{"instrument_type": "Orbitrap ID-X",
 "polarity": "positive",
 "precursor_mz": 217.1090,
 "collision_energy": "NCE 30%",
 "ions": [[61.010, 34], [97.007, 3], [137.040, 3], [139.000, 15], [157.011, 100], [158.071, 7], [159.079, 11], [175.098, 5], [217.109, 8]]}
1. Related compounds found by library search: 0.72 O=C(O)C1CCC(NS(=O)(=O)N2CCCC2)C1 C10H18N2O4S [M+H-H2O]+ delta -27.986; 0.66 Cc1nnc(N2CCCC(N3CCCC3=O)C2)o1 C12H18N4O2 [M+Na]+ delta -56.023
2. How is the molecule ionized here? [M+H-2H2O]+
3. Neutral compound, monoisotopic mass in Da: 252.1222
4. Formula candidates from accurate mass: C11H16N4O3 (+2.4 ppm), C9H18F2N4S (+3.3 ppm), C9H21N2O4P (-4.1 ppm), C11H24O2S2 (+4.3 ppm), C10H21ClN2O3 (-4.8 ppm); 6 CHNOPSFCl formulas within 5 ppm
5. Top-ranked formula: C11H16N4O3
6. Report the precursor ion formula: C11H13N4O+
7. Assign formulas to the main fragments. 175.098 C9H11N4+
8. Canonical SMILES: COCC(=O)N1CCN(C(=O)c2ccn[nH]2)CC1
